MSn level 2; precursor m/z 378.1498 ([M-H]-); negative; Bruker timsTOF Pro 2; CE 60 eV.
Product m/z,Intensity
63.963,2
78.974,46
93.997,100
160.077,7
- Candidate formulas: C18H25N3O4S (+1.3 ppm), C10H21F4N7O4 (-5.4 ppm), C17H28Cl2FN3O (-6.0 ppm); 86 CHNOPSFCl formulas within 10 ppm
- Chemical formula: C18H25N3O4S
- SMILES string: S(C)(=O)(=O)NC1CCCCC1NC(=O)c1ccc(C(=O)NC2CC2)cc1
- Molecule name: N1-cyclopropyl-N4-(2-methanesulfonamidocyclohexyl)benzene-1,4-dicarboxamide
